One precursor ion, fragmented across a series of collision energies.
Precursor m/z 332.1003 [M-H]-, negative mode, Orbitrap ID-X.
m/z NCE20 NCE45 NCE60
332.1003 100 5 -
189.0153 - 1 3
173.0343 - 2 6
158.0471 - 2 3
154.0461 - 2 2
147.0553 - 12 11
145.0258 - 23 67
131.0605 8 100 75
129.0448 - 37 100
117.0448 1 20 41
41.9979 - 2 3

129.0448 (C8H5N2-) becomes the base peak at high energy, while 332.1003 (C17H13F3N3O-) holds that role at low energy.
1. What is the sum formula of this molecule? C17H14F3N3O
2. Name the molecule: 2-{1H-PYRROLO[2,3-B]PYRIDIN-3-YL}-N-{[4-(TRIFLUOROMETHYL)PHENYL]METHYL}ACETAMIDE
3. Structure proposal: O=C(Cc1c[nH]c2ncccc12)NCc1ccc(C(F)(F)F)cc1
